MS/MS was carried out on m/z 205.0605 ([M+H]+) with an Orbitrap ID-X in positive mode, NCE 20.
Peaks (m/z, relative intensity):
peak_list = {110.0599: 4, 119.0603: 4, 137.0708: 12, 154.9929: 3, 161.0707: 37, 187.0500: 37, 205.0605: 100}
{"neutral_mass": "204.0535", "precursor_ion": "C10H9N2O3+", "fragments": "187.0500 C10H7N2O2+; 161.0707 C9H9N2O+; 119.0603 C7H7N2+", "neutral_losses": "H2O (water) to 187.0500, CO2 (carbon dioxide) to 161.0707", "formula": "C10H8N2O3", "rdbe": "8", "groups": "carboxylic acid, pyridine, pyrimidine", "smiles": "Cc1ccc2ncc(C(=O)O)c(=O)n2c1"}
